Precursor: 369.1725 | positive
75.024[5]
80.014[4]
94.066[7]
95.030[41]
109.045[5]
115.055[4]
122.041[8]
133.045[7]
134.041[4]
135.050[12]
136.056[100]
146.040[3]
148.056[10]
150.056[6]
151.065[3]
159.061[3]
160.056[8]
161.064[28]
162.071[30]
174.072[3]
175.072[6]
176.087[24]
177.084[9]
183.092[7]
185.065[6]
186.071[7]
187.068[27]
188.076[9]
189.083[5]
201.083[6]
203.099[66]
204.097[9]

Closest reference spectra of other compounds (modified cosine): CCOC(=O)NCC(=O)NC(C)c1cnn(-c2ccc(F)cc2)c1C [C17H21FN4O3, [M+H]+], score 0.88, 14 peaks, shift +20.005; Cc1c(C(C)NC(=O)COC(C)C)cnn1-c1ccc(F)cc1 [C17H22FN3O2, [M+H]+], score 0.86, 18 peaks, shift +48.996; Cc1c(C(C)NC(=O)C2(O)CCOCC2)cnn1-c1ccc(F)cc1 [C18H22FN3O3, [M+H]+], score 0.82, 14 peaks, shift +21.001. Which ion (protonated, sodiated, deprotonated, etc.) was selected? [M+H]+. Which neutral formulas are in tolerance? C20H21FN4O2 (+1.0 ppm), C13H29N4O4PS (+1.4 ppm), C20H26F2O2S (+8.3 ppm); 71 CHNOPSFCl formulas within 10 ppm. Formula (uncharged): C20H21FN4O2. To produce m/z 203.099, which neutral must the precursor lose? C8H10N2O2. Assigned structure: Cc1c(C(C)NC(=O)c2onc3c2CCCC3)cnn1-c1ccc(F)cc1. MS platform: Bruker timsTOF Pro 2. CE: 60 eV. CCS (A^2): 197.1.
